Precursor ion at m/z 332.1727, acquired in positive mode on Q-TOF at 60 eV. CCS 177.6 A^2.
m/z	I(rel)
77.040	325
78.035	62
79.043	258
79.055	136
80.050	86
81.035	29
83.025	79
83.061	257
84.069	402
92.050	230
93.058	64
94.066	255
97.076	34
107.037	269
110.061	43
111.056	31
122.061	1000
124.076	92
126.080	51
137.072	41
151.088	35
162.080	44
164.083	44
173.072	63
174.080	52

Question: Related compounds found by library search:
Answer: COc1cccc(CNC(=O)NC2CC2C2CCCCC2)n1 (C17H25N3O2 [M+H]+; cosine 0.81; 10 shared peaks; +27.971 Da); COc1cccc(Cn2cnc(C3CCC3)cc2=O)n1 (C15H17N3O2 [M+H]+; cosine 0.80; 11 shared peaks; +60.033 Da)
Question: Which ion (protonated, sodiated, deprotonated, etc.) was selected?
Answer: [M+H]+
Question: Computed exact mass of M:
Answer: 331.1644
Question: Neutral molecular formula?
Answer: C16H21N5O3
Question: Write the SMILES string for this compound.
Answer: C1CC(NC(C)=O)(c2nc(C)no2)CN1Cc1cccc(OC)n1
